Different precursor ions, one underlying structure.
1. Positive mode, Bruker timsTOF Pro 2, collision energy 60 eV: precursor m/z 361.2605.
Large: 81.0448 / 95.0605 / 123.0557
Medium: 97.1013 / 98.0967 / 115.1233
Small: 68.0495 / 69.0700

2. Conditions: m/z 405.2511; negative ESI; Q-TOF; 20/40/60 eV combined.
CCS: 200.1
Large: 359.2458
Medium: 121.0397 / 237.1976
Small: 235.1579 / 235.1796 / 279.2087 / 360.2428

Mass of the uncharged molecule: 360.2532 from 361.2605 as [M+H]+; 360.2529 from 405.2511 as [M+HCOO]-.
1. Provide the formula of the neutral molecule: C20H32N4O2
2. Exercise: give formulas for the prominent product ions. from the [M+HCOO]- precursor, 359.2458 C20H31N4O2-; 237.1976 C14H25N2O-; 235.1579 C12H19N4O-; 121.0397 C6H5N2O-
3. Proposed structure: CC1CN(C(=O)CCc2c[nH]cn2)CC1CNC(=O)CC1CCCCC1
